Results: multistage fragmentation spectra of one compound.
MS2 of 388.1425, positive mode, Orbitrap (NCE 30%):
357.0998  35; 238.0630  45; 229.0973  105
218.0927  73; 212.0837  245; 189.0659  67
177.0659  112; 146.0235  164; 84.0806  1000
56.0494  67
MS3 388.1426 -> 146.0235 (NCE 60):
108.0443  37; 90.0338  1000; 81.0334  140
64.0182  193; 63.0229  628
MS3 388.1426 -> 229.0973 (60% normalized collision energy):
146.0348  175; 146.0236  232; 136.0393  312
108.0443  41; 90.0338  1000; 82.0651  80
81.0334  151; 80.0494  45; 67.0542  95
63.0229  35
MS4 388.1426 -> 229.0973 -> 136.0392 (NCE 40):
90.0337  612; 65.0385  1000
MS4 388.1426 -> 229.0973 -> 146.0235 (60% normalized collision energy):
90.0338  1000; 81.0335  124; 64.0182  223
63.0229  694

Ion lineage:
C20H23ClN3O3+ -(C12H19ClN2O)-> C8H4NO2+
C20H23ClN3O3+ -(C7H10ClNO)-> C13H13N2O2+ -(C5H9N)-> C8H4NO2+
{"adduct": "[M+H]+", "formula": "C20H22ClN3O3", "class": "Benzene and substituted derivatives / N-phenylureas", "smiles": "c1(C(=O)NC)cccc(NC(=O)N2CCC(Oc3ccccc3Cl)CC2)c1"}
